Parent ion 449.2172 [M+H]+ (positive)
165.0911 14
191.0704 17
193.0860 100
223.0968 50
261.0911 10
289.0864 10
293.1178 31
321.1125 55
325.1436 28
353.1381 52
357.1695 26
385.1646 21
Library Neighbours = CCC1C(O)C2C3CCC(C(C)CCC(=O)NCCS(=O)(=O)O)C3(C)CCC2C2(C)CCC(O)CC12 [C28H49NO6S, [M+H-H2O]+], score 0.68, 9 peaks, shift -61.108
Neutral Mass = 448.2097
Candidate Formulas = C24H32O8 (+0.5 ppm), C23H30F2N4OS (-2.0 ppm), C25H28N4O4 (-2.5 ppm), C19H33ClF4N2O3 (-3.7 ppm), C13H34ClFN10S2 (+3.9 ppm); 83 CHNOPSFCl formulas within 5 ppm
Formula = C24H32O8
Np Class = Shikimates and Phenylpropanoids; Lignans
Name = Isoasatone A
Smiles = C=CCC12C=C(OC)C(=O)C(OC)(OC)C1C1C(C=CC)=CC2(OC)C(=O)C1(OC)OC
Reported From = Asarum splendens, Asarum fauriei, Asarum chingchengense
Instrument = Orbitrap ID-X
Collision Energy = 20% (normalized)
